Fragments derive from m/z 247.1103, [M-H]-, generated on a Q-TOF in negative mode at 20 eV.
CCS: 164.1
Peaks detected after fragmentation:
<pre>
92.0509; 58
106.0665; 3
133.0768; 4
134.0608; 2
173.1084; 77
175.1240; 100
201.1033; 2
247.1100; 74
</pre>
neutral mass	248.1161
precursor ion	C13H15N2O3-
fragments	175.1240 C11H15N2-, 173.1084 C11H13N2-, 133.0768 C8H9N2-, 92.0509 C6H6N-
formula	C13H16N2O3
rdbe	7
groups	carboxylic acid; amide; pyridine
smiles	O=C(O)CN(CC1CC1)C(=O)c1cccc(C)n1
